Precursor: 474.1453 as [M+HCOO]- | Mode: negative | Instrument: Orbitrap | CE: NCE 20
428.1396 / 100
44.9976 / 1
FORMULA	C20H23N5O4S
FRAGMENTS	428.1396 C20H22N5O4S-
SMILES	CCn1cnc(S(=O)(=O)N2CCC(C(=O)Nc3cccc(-c4ccno4)c3)CC2)c1
NAME	1-[(1-ETHYL-1H-IMIDAZOL-4-YL)SULFONYL]-N-[3-(1,2-OXAZOL-5-YL)PHENYL]PIPERIDINE-4-CARBOXAMIDE
